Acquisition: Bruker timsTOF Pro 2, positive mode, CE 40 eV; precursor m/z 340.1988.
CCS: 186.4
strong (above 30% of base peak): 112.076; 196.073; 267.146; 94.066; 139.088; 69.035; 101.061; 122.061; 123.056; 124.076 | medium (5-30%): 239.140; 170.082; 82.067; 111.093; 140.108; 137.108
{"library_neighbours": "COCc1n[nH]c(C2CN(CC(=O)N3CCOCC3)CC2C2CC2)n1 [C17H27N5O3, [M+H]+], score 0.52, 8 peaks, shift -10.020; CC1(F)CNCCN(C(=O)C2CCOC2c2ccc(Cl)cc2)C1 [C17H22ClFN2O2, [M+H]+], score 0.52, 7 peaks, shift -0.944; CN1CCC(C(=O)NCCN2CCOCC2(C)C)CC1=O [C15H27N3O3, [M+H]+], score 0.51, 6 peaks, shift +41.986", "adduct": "[M+H]+", "formula": "C15H25N5O4", "fragments": "267.146 C12H19N4O3+, 196.073 C8H10N3O3+, 139.088 C7H11N2O+, 112.076 C6H10NO+, 94.066 C6H8N+", "groups": "amide; methoxy", "smiles": "CCNC(=O)C(NC(=O)c1cn(C2COCC2OC)nn1)C(C)C"}
